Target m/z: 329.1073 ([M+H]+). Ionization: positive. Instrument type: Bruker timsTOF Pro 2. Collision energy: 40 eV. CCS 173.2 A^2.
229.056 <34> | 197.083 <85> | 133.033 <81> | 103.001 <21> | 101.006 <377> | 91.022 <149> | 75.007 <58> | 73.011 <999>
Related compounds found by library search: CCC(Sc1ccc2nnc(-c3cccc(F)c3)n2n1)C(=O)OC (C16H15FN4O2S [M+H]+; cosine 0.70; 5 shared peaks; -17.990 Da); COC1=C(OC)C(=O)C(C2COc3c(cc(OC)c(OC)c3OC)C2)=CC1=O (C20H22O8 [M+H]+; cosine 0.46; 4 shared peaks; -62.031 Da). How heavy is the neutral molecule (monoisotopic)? 328.0994. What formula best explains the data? C16H16N4O2S. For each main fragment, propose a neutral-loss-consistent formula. 101.006 C4H5OS+; 91.022 C3H7OS+; 73.011 C3H5S+. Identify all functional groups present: ester, methoxy, thioether, benzene ring. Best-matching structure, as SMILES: COC(=O)CC(C)Sc1ccc2nnc(-c3ccccc3)n2n1.
